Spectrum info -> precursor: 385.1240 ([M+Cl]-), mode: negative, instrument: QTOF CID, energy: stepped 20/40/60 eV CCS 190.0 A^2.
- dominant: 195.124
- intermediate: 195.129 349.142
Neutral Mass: 350.1554
Candidate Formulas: C22H23ClN2 (-1.1 ppm), C19H26O4S (-1.7 ppm), C17H20F2N4O2 (-2.4 ppm), C19H23FO5 (+4.7 ppm), C9H25ClF2N8S (-9.6 ppm); 63 CHNOPSFCl formulas within 10 ppm
Formula: C17H20F2N4O2
Groups: amide, methoxy, benzene ring, piperidine, aryl fluoride
Smiles: COCc1n[nH]c(C2CCCCN2C(=O)Cc2cccc(F)c2F)n1
